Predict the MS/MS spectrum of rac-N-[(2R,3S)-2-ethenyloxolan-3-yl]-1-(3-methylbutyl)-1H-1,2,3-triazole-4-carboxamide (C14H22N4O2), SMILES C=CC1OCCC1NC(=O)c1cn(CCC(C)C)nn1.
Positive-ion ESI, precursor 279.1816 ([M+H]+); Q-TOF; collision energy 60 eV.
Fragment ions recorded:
67.054[17];
77.039[100];
79.055[48];
80.050[56];
81.057[31];
91.055[25];
93.058[30];
94.066[33];
96.082[16];
106.066[23];
117.059[16];
133.076[16]
CCS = 170.9
